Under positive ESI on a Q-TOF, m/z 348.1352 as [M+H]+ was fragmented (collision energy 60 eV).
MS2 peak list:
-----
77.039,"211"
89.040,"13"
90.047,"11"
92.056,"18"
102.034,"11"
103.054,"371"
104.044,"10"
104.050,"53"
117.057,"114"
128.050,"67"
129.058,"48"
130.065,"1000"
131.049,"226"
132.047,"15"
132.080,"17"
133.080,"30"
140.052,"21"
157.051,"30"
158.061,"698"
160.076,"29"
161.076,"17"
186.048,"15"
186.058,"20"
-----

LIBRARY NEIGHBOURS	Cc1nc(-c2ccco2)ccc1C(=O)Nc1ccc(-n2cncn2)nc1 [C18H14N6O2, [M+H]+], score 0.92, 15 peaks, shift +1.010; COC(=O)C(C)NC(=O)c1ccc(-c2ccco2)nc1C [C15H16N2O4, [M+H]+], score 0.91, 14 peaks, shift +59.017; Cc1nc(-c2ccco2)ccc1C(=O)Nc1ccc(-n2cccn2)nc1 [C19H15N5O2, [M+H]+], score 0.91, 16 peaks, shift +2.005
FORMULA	C20H17N3O3
SMILES	O=C1CCc2cc(NC(=O)c3ccc(-c4ccco4)nc3C)ccc2N1
NAME	6-(furan-2-yl)-2-methyl-N-(2-oxo-1,2,3,4-tetrahydroquinolin-6-yl)pyridine-3-carboxamide
